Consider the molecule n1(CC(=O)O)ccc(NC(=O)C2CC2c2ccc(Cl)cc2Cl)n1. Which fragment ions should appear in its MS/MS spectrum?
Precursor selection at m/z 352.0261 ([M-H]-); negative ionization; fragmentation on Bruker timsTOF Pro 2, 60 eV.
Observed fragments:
mass=81.0335; y=100
mass=96.0560; y=9; ann=C4H6N3-
mass=111.0250; y=8; ann=C9H3-
mass=158.9784; y=6; ann=C7H5Cl2-
